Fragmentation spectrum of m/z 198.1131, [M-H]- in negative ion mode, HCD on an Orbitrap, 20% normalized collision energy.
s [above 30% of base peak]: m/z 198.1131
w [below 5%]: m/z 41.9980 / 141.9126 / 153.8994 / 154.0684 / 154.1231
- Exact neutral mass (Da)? 199.1208
- Elemental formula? C10H17NO3
- 2D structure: CC(C)CC1CC(C(=O)O)CC(=O)N1
